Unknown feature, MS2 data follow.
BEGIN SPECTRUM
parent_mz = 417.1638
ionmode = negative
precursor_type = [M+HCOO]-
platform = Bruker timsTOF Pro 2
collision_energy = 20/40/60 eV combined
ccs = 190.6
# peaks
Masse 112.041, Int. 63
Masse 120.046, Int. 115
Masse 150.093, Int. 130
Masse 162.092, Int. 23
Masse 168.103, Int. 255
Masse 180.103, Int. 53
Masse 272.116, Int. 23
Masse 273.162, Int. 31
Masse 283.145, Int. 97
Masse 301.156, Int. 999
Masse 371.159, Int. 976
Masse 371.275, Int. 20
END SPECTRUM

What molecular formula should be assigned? C18H23F3N2O3. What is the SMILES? CCC(NC(=O)C1CCCN(C(=O)c2ccccc2)C1)C(O)C(F)(F)F. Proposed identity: 1-benzoyl-N-(1,1,1-trifluoro-2-hydroxypentan-3-yl)piperidine-3-carboxamide.
